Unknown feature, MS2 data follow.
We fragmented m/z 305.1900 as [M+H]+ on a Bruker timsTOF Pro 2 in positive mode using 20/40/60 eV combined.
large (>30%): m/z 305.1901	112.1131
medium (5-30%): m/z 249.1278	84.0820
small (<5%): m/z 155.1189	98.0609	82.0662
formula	C14H28N2O3S
groups	amide, tertiary amine, piperidine
smiles	CCN1CCCCC1C(=O)NCCS(=O)(=O)C(C)(C)C
